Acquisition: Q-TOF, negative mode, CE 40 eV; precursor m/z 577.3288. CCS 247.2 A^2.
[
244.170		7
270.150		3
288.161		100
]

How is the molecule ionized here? [2M-H]-
What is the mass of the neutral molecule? 289.1678
Predicted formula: C17H23NO3
Moieties: carboxylic acid; amide; benzene ring
Deduced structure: O=C(O)CCCNC(=O)C1CCC(c2ccccc2)CC1
Can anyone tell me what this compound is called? 4-[(4-phenylcyclohexyl)formamido]butanoic acid
